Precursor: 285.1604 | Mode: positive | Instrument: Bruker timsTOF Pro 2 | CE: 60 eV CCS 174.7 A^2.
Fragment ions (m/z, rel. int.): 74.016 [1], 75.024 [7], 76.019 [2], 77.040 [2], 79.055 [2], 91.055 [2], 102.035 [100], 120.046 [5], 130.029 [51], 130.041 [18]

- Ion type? [M+H]+
- Give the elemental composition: C17H20N2O2
- Structure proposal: N#Cc1cccc(C(=O)N2CCC3(CCOCC3)CC2)c1
- Name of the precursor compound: 3-{3-oxa-9-azaspiro[5.5]undecane-9-carbonyl}benzonitrile
